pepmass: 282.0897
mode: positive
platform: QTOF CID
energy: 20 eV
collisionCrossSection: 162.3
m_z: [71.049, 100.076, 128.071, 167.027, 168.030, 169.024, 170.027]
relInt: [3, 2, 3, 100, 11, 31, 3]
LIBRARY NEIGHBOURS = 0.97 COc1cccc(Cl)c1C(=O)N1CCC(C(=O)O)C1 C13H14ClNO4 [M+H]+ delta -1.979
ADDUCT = [M+H]+
NEUTRAL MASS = 281.0819
FORMULA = C14H16ClNO3
GROUPS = amide; benzene ring; aryl chloride
SMILES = O=C(NCc1cc(Cl)cc2c1OCC2)C1CCCO1
